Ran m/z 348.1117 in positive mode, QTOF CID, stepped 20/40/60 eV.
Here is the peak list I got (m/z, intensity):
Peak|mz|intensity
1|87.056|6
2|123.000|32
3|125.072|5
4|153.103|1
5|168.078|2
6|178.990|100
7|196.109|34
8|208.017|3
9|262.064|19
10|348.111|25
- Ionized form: [M+H]+
- Computed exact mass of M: 347.1037
- Proposed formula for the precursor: C17H19ClN3O3+
- Label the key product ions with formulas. 262.064 C14H13ClNO2+, 196.109 C9H14N3O2+, 178.990 C9H4ClO2+, 123.000 C7H4Cl+, 87.056 C3H7N2O+
- Which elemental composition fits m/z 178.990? C9H4ClO2+
- The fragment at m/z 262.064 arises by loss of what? C3H6N2O
- Formula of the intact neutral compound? C17H18ClN3O3
- From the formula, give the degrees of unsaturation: 10
- Which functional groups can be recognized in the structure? amide; urea; benzene ring; piperidine; furan; aryl chloride
- SMILES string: c1(Cl)c(C(=O)N2CCC(N3CCNC3=O)CC2)oc2ccccc12
